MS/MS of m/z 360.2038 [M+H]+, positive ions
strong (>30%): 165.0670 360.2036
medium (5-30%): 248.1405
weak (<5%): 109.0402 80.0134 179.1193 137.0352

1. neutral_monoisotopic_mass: 359.1957
2. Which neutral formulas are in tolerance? C13H28F3N5OS (-0.4 ppm), C18H25N5O3 (+2.2 ppm), C17H29NO7 (+5.9 ppm), C18H28ClF2N3 (+7.1 ppm), C13H23F2N9O (-7.9 ppm); 39 CHNOPSFCl formulas within 10 ppm
3. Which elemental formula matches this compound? C18H25N5O3
4. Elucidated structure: C1CCC(Oc2cnn(CC)c2)C1NC(=O)c1nn2c(c1C)OCCC2
5. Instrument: Bruker timsTOF Pro 2
6. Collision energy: stepped 20/40/60 eV
7. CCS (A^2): 190.1
